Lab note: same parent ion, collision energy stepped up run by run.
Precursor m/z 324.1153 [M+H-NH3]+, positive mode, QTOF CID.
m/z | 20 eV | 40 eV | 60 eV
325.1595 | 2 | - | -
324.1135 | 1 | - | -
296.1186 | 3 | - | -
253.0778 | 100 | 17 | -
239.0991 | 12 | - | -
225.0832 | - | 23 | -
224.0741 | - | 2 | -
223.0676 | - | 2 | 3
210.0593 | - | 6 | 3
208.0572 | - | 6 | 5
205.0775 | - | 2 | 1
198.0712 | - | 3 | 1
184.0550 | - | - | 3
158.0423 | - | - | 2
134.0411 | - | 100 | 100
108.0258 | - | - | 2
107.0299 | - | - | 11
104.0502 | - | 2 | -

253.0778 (C15H10FN2O+) is most intense at low collision energy but is overtaken by 134.0411 (C8H5FN+) at high collision energy.
For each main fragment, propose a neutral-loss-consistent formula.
253.0778 C15H10FN2O+; 239.0991 C15H12FN2+; 225.0832 C14H10FN2+; 134.0411 C8H5FN+; 107.0299 C7H4F+
Which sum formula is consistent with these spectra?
C18H17FN4O2
Name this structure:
2-[1-(3-{[(3-cyano-4-fluorophenyl)methyl]amino}phenyl)-N-methylformamido]acetamide
Enter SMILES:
CN(CC(N)=O)C(=O)c1cccc(NCc2ccc(F)c(C#N)c2)c1
